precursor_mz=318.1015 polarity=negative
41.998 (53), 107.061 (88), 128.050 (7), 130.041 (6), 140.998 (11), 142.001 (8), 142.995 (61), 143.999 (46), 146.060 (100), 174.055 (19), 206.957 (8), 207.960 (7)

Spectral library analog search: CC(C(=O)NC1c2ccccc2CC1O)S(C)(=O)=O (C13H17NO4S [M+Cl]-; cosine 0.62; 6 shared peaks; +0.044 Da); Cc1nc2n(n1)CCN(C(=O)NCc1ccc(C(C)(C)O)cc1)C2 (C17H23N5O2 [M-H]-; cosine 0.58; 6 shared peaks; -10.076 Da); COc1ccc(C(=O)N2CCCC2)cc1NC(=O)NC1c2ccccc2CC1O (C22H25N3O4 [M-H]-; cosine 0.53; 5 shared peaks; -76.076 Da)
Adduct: [M+Cl]-
Determine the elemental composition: C16H17N3O2
Identify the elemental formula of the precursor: C16H17ClN3O2-
Fragment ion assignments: 174.055 C10H8NO2-; 146.060 C9H8NO-; 130.041 C7H4N3-; 128.050 C9H6N-; 107.061 C6H7N2-; 41.998 CNO-
Do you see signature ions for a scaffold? 41.998 = cyanate
Write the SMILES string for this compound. Cc1cnccc1NC(=O)NC1c2ccccc2CC1O
MS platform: Orbitrap ID-X
Collision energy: 60% (normalized)
